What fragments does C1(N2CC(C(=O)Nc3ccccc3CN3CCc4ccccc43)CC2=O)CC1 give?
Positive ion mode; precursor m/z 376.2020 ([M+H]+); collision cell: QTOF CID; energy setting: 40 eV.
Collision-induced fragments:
Dominant (30-100%) at m/z 70.065 [C4H8N+]; 188.071 [C11H10NO2+].
Intermediate (5-30%) at m/z 118.066 [C8H8N+]; 119.073 [C8H9N+]; 132.081 [C9H10N+]; 160.076 [C10H10NO+]; 200.071 [C12H10NO2+].
Minor (0-5%) at m/z 106.066 [C7H8N+]; 120.081 [C8H10N+]; 142.066 [C10H8N+]; 172.076 [C11H10NO+].
